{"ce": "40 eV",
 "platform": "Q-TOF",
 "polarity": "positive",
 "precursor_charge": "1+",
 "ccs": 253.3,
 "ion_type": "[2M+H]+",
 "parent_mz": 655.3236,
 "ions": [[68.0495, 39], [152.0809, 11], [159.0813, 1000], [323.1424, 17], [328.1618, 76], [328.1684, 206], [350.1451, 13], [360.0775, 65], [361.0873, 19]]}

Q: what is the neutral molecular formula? C18H21N3O3. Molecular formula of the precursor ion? C36H43N6O6+. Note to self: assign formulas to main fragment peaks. 159.0813 C11H11O+, 68.0495 C4H6N+. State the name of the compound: (3S,5R)-5-(3-methyl-1,2,4-oxadiazol-5-yl)-1-(5,6,7,8-tetrahydronaphthalene-2-carbonyl)pyrrolidin-3-ol. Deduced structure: N1(C(=O)c2ccc3c(c2)CCCC3)CC(O)CC1c1nc(C)no1.
